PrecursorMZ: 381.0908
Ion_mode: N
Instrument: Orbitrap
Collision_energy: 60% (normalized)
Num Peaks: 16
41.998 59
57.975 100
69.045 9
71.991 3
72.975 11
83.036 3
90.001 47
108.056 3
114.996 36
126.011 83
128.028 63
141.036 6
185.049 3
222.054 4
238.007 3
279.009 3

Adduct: [M-H]-. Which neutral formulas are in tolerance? C15H19ClN6O2S (+0.5 ppm), C13H15FN8O3S (+2.3 ppm), C10H20Cl2N10S (+2.8 ppm); 84 CHNOPSFCl formulas within 5 ppm. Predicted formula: C15H19ClN6O2S. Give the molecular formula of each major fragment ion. 128.028 C6H7ClN-; 57.975 CNS-; 41.998 CNO-. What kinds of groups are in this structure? amide, imide, aniline nitrogen, urea, thioether, benzene ring, aryl chloride. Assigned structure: CCn1c(CNc2cccc(Cl)c2)nnc1SCC(=O)NC(=O)NC. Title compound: N-[({5-[(3-chloroanilino)methyl]-4-ethyl-4H-1,2,4-triazol-3-yl}sulfanyl)acetyl]-N'-methylurea.
